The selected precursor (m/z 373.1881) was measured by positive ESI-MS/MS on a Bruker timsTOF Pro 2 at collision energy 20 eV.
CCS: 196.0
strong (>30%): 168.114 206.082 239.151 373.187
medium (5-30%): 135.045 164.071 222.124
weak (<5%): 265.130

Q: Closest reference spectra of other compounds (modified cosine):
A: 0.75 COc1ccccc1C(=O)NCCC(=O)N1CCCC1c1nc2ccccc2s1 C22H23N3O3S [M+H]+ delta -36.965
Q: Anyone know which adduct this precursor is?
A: [M+H]+
Q: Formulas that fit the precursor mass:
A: C19H24N4O4 (+2.9 ppm), C18H35Cl2FS (-3.3 ppm), C15H26FN6O2P (-8.2 ppm), C12H29FN6O2S2 (+8.3 ppm); 70 CHNOPSFCl formulas within 10 ppm
Q: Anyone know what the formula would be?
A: C19H24N4O4
Q: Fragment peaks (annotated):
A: 239.151 C11H19N4O2+, 206.082 C11H12NO3+, 168.114 C8H14N3O+
Q: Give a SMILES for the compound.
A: Oc1cc(C)ccc1C(=O)NCCC(=O)N1CCC(c2nc(C)no2)CC1
Q: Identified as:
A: 2-hydroxy-4-methyl-N-{3-[4-(3-methyl-1,2,4-oxadiazol-5-yl)piperidin-1-yl]-3-oxopropyl}benzamide
